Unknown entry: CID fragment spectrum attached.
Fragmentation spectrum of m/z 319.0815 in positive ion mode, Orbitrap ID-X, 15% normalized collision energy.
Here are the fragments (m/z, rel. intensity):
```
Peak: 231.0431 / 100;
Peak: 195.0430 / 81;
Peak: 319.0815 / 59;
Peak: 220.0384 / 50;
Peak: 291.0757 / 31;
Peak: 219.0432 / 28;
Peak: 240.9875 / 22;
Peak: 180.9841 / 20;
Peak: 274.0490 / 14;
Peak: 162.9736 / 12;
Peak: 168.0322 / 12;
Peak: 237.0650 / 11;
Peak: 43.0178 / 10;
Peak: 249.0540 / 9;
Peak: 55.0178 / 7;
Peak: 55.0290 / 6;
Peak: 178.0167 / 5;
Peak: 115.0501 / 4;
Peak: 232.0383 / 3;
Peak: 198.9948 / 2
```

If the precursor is [M+H]+, then M = 319.0815 - 1.0073 = 318.0742 Da.
38 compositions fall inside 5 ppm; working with C12H11ClN8O (-0.7 ppm; RDBE 11).
Subformula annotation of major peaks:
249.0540 C11H10ClN4O+, loss of CH2N4
231.0431 C11H8ClN4+, loss of CH4N4O
220.0384 C9H7ClN5+, loss of C3H5N3O
219.0432 C10H8ClN4+, loss of C2H4N4O
195.0430 C8H8ClN4+, loss of C4H4N4O
55.0178 C3H3O+, loss of C9H9ClN8
43.0178 C2H3O+, loss of C10H9ClN8
Proposed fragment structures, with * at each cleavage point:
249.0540 *CCC(=O)Nc1cc(Cl)ccc1-n1cncn1
195.0430 *Nc1cc(Cl)ccc1-n1cncn1
55.0178 *CCC(*)=O
Compound: O=C(CCn1cnnn1)Nc1cc(Cl)ccc1-n1cncn1; Formula: C12H11ClN8O
